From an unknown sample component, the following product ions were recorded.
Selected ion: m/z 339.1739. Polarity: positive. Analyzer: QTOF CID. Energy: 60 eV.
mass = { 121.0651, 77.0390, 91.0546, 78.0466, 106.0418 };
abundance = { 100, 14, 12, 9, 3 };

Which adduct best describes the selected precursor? [M+H]+. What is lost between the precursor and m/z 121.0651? C9H18N2O2S. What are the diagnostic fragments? 121.0651 = methoxybenzyl; 91.0546 = benzyl/tropylium; 77.0390 = phenyl. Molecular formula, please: C17H26N2O3S. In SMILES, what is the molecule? C1CCN(S(=O)(=O)N(Cc2ccc(OC)cc2)C(C)C2CC2)C1.
